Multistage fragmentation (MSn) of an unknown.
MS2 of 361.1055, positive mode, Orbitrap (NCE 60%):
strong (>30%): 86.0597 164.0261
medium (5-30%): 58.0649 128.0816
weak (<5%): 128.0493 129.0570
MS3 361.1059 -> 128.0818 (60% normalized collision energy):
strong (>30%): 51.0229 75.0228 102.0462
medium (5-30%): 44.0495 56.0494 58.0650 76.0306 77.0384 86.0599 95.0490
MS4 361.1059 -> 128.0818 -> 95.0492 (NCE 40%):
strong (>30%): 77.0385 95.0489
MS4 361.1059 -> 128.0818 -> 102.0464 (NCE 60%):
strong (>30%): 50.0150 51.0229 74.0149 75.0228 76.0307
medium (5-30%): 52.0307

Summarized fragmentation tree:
C17H18ClN4O3+ -(C12H8ClNO2)-> C5H10N3O+
1. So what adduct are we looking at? [M+H]+
2. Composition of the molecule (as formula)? C17H17ClN4O3
3. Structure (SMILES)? C1COC(c2noc(C)n2)CN1C(=O)Cc1c[nH]c2ccc(Cl)cc12
